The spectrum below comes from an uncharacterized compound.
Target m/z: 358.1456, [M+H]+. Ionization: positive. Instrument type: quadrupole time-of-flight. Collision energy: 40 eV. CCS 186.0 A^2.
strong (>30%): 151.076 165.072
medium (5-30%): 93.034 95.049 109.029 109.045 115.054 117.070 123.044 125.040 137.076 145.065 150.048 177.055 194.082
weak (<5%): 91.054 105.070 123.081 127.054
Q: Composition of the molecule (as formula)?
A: C20H20FNO4
Q: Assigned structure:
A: O=C(NC1CCCOc2c(F)cccc21)c1ccc2c(c1)OCCCO2
